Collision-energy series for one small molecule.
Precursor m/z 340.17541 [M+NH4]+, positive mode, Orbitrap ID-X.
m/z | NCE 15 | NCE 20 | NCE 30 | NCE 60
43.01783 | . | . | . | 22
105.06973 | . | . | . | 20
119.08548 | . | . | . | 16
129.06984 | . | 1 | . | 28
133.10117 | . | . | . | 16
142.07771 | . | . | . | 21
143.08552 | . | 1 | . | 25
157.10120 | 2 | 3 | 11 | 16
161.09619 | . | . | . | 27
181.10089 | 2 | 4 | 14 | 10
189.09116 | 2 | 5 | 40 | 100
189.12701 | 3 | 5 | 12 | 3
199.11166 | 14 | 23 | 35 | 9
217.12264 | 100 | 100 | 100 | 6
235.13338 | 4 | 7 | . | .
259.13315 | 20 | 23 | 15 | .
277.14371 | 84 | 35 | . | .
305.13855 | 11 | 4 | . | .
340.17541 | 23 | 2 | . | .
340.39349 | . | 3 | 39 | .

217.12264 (C14H17O2+) rules the low-energy spectrum, and 189.09116 (C12H13O2+) rules the high-energy one.
1. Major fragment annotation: 305.13855 C17H21O5+; 277.14371 C16H21O4+; 259.13315 C16H19O3+; 217.12264 C14H17O2+; 199.11166 C14H15O+; 189.12701 C13H17O+; 189.09116 C12H13O2+; 181.10089 C14H13+
2. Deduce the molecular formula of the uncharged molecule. C17H22O6
3. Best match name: Solstitialin A 13-acetate
4. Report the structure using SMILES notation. C1(O)CC2C(=C)CCC3C(OC(=O)C3(O)COC(C)=O)C2C1=C
5. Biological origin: Centaurea solstitialis
